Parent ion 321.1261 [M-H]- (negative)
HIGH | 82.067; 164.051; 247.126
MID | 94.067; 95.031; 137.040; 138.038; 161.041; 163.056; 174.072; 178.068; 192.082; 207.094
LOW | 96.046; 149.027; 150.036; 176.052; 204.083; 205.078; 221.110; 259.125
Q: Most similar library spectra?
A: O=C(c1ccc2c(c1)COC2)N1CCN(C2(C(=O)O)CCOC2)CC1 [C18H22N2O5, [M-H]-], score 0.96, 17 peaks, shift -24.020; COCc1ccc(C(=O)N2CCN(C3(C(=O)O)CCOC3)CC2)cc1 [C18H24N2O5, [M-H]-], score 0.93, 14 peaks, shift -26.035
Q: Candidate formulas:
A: C16H19FN2O4 (+1.5 ppm), C13H20F2N2O5 (-2.0 ppm), C16H22N2O3S (-5.4 ppm), C7H18F4N8S (+7.0 ppm), C14H27ClN2S2 (+9.2 ppm); 46 CHNOPSFCl formulas within 10 ppm
Q: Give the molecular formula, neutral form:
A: C16H19FN2O4
Q: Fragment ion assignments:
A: 247.126 C14H16FN2O-, 207.094 C11H12FN2O-, 192.082 C11H11FNO-, 178.068 C10H9FNO-, 164.051 C9H7FNO-, 137.040 C8H6FO-, 95.031 C6H4F-, 82.067 C5H8N-
Q: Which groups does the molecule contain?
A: carboxylic acid; amide; tertiary amine; benzene ring; piperazine; aryl fluoride
Q: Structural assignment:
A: O=C(c1ccc(F)cc1)N1CCN(C2(C(=O)O)CCOC2)CC1
Q: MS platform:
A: Bruker timsTOF Pro 2
Q: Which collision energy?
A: 40 eV
Q: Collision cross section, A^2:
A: 179.6
